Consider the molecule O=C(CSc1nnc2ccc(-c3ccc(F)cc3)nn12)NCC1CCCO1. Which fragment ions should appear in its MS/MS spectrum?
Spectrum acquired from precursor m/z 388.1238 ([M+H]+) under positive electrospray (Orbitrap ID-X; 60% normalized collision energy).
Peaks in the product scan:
    287.0396[12] <C13H8FN4OS+>
    259.0444[100] <C12H8FN4S+>
    245.0290[3] <C11H6FN4S+>
    232.0338[7]
    231.0381[5]
    215.0725[32] <C11H8FN4+>
    204.0276[6]
    201.0694[5]
    200.0615[9]
    187.0663[9]
    174.0585[4] <C7H12NO2S+>
    173.0507[27]
    153.0163[3]
    110.0056[7] <C5H4NS+>
    109.0444[6] <C7H6F+>
    67.0539[3] <C5H7+>
